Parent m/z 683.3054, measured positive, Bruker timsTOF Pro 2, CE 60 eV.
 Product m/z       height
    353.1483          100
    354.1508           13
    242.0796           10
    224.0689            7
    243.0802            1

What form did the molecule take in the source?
[2M+Na]+
Neutral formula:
C18H22N2O4
Any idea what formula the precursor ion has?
C36H44N4NaO8+
Q: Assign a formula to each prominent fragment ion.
353.1483 C18H22N2NaO4+; 224.0689 C12H11NNaO2+
Calc. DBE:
9
Give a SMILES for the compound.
Cc1ccc(N2CCC(C(=O)N3CCC(C)(C(=O)O)C3)C2=O)cc1
